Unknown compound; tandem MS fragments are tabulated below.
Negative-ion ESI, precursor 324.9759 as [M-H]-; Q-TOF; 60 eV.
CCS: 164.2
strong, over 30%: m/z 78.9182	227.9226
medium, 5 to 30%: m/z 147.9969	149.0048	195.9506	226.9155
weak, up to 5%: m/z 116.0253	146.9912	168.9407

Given [M-H]-, one obtains M = 324.9759 + 1.0073 = 325.9832 Da.
Elemental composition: C11H11BrN4OS, -1.6 ppm, RDBE 8.
The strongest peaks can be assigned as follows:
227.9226 C6H3BrN3S-, loss of C5H7NO
195.9506 C6H3BrN3-, loss of C5H7NOS
147.9969 C6H2N3S-, loss of C5H8BrNO
116.0253 C6H2N3-, loss of C5H8BrNOS
78.9182 Br-, loss of C11H10N4OS; bromide
Fragments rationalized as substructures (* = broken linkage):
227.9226 *Sc1nc2cc(Br)cnc2[nH]1
195.9506 *c1nc2cc(Br)cnc2[nH]1
147.9969 *Sc1nc2cc(*)cnc2[nH]1
116.0253 *c1cnc2[nH]c(*)nc2c1
Output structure Brc1cnc2[nH]c(SC3CCN(C)C3=O)nc2c1, formula C11H11BrN4OS.
Stereo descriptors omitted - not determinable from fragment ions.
